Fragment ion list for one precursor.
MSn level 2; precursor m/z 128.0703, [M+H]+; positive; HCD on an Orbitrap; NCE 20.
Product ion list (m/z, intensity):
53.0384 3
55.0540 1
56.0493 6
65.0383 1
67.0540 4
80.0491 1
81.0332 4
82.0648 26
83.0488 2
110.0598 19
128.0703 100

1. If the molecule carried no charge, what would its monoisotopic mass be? 127.0633
2. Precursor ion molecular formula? C6H10NO2+
3. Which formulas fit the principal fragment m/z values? 110.0598 C6H8NO+, 82.0648 C5H8N+, 81.0332 C5H5O+, 67.0540 C5H7+, 56.0493 C3H6N+, 53.0384 C4H5+
4. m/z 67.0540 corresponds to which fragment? C5H7+
5. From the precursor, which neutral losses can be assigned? H2O (water) to 110.0598, CH2O2 (formic acid (or H2O + CO)) to 82.0648, C2H5NO2 (glycine) to 53.0384
6. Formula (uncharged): C6H9NO2
7. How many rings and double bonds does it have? 3
8. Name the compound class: Organic acids and derivatives > Carboxylic acids and derivatives
9. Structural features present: carboxylic acid, secondary amine, pyrrolidine
10. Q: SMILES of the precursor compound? O=C(O)C12CC(CN1)C2
